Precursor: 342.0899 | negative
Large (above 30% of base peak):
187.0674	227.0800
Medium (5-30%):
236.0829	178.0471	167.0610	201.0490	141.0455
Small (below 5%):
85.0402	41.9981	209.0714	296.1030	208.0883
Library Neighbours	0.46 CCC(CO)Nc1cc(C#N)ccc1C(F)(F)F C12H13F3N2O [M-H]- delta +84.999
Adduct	[M-H]-
Formula	C15H16F3N3OS
Fragments	296.1030 C14H13F3N3O-, 227.0800 C11H10F3N2-, 209.0714 C13H9N2O-, 187.0674 C11H8FN2-, 178.0471 C10H6F2N-, 167.0610 C11H7N2-, 85.0402 C3H5N2O-, 41.9981 CNO-
Diagnostic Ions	41.9981 = cyanate
Smiles	O=C(NCCc1c(C(F)(F)F)[nH]c2ccccc12)C1CSCN1
Instrument	Orbitrap ID-X
Collision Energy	45% (normalized)
